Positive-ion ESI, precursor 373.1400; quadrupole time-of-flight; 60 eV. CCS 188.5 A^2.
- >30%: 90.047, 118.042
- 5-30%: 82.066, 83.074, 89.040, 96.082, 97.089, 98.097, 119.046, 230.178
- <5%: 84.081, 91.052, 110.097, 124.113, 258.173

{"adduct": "[M+H]+", "formula": "C17H22F2N2O3S", "groups": "amide, tertiary amine, benzene ring, pyrrolidine", "name": "3-[4-(difluoromethanesulfonylmethyl)benzoyl]-9-methyl-3,9-diazabicyclo[4.2.1]nonane", "smiles": "CN1C2CCC1CN(C(=O)c1ccc(CS(=O)(=O)C(F)F)cc1)CC2"}
